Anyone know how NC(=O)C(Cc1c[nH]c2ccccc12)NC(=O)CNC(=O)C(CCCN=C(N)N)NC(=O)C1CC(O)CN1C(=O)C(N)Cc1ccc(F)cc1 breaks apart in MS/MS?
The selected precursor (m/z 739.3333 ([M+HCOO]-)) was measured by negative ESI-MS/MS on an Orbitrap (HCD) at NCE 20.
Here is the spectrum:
77.0398   0.02 C6H5-, 415.2193   0.13, 693.3253   1.00 C33H42FN10O6-
